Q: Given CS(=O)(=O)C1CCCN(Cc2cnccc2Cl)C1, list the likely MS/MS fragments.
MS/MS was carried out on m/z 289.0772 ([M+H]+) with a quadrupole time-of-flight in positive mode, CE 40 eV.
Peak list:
    82.066(38) = C5H8N+
    83.073(29) = C5H9N+
    90.034(78) = C6H4N+
    91.042(33) = C6H5N+
    92.050(226) = C6H6N+
    93.058(141) = C6H7N+
    96.081(210) = C6H10N+
    99.000(81)
    114.011(55) = C5H5ClN+
    126.011(1000) = C6H5ClN+
    128.026(373) = C6H7ClN+
    155.037(22) = C7H8ClN2+
    159.092(23) = C10H11N2+
    173.108(100) = C11H13N2+
    174.115(98) = C11H14N2+
    176.074(149) = C7H14NO2S+
    209.084(98) = C11H14ClN2+
Collision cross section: 160.1
